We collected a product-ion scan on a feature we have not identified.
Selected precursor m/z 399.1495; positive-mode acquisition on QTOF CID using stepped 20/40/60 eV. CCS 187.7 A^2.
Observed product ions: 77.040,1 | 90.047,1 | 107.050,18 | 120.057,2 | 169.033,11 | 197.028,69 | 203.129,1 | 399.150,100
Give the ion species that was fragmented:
[M+H]+
Q: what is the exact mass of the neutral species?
398.1413
m/z 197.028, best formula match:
C9H9O3S+
Anyone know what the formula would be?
C20H22N4O3S
Inferred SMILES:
Cc1ccc(S(C)(=O)=O)cc1C(=O)N1CCC(c2nnc3ccccn23)CC1
